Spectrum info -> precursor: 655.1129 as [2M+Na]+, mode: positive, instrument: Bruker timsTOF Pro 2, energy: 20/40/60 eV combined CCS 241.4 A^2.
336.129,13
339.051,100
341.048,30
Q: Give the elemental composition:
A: C16H13ClN2O3
